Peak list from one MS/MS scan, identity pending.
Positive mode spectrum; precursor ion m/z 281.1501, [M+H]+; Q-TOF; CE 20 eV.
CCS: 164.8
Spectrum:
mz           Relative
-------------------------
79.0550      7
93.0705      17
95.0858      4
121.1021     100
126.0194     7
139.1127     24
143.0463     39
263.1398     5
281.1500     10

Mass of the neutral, [M+H]+ basis: 281.1501 - 1.0073 = 280.1428 Da
Considering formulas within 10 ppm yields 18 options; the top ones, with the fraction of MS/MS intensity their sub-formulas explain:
C14H20N2O4 +1.8 ppm, 100%
C12H22F2N2OS +2.6 ppm, 100%
C8H21N6O3P +5.5 ppm, 97%
Tied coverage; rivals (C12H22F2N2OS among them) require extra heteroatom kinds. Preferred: C14H20N2O4, +1.8 ppm, RDBE 6.
Observed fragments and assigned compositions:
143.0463 C5H7N2O3+, loss of C9H14O
139.1127 C9H15O+, loss of C5H6N2O3
121.1021 C9H13+, loss of C5H8N2O4
93.0705 C7H9+, loss of C7H12N2O4
79.0550 C6H7+, loss of C8H14N2O4
Substructure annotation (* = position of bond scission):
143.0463 *NC(=O)c1cc(CO)on1
139.1127 *C1CCOC12CCCCC2
79.0550 *C1(*)CCCCC1
The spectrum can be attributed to 5-(hydroxymethyl)-N-{1-oxaspiro[4.5]decan-4-yl}-1,2-oxazole-3-carboxamide, C14H20N2O4, O=C(NC1CCOC12CCCCC2)c1cc(CO)on1.
The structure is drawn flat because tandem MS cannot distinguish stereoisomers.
